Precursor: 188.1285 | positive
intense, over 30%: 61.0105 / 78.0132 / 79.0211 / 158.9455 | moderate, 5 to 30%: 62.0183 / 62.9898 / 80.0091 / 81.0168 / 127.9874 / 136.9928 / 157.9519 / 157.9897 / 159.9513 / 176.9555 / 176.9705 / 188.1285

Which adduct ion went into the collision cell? [M+H-H2O]+. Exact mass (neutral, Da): 205.1314. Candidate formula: C9H19NO4. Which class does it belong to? Fatty Acyls / Fatty amides. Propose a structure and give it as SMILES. CC(C)(CO)C(O)C(=O)NCCCO. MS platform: Orbitrap ID-X. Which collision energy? NCE 20%.
